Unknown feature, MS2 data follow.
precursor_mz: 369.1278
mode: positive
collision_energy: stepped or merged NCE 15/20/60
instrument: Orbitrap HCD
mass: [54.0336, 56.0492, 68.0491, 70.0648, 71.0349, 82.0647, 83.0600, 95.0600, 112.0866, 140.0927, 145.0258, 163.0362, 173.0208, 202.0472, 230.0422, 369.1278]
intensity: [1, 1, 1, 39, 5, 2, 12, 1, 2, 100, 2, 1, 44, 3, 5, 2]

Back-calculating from [M+H]+, 369.1278 - 1.0073 yields a neutral mass of 368.1205 Da.
Q: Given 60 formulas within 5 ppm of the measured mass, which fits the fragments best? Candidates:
C15H15F3N6O2 -0.9 ppm, 100%
C10H21N6O7P -1.1 ppm, 100%
C10H21FN8O2S2 -2.1 ppm, 100%
C12H16N8O6 +3.4 ppm, 98%
C15H15F3N6O2 and C10H21N6O7P tie on the fragments. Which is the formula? C15H15F3N6O2 (-0.9 ppm, RDBE 10).
Key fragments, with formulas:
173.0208 C8H4F3O+, loss of C7H12N6O
140.0927 C5H10N5+, loss of C10H6F3NO2
83.0600 C4H7N2+, loss of C11H9F3N4O2
71.0349 CH3N4+, loss of C14H13F3N2O2
70.0648 C4H8N+, loss of C11H8F3N5O2; pyrrolinium (proline/pyrrolidine immonium)
Each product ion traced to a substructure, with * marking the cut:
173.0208 *C(=O)c1ccc(C(F)(F)F)cc1
140.0927 *N1CCCC1c1nn[nH]n1
71.0349 *c1nn[nH]n1
70.0648 *C1CCCN1*
All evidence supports C15H15F3N6O2 with the connectivity O=C(NCC(=O)N1CCCC1c1nn[nH]n1)c1ccc(C(F)(F)F)cc1.
